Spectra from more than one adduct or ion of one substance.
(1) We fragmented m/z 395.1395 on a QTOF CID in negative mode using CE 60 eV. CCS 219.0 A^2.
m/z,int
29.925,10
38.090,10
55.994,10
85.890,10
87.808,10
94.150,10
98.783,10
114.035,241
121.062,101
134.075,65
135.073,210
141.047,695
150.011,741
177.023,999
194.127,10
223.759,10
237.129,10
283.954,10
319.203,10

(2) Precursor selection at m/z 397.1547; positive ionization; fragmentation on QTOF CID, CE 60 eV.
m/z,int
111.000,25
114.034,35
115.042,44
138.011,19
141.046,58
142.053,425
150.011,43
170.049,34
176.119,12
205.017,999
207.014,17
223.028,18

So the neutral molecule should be 396.1468 from 395.1395 as [M-H]-, 396.1474 from 397.1547 as [M+H]+.
1. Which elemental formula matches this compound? C20H21ClN6O
2. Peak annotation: from the [M+H]+ precursor, 205.017 C10H6ClN2O+, 142.053 C9H6N2+, 141.046 C9H5N2+
3. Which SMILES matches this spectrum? O=C(c1ccn(-c2ccccc2Cl)n1)N1CCCC(c2n[nH]c(C3CC3)n2)C1
